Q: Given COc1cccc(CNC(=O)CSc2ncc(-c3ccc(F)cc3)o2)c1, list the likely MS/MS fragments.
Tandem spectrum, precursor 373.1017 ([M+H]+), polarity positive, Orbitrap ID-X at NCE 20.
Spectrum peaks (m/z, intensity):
105.0333;3 [C7H5O+]
121.0646;100 [C8H9O+]
176.0505;32
236.0175;81 [C11H7FNO2S+]
356.0742;15 [C19H15FNO3S+]
373.1007;34 [C19H18FN2O3S+]
